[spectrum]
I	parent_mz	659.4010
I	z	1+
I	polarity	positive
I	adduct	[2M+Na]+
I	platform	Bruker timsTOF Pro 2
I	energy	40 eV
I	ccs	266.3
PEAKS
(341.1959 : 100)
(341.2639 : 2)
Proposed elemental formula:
C17H26N4O2
Annotated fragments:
341.1959 C17H26N4NaO2+
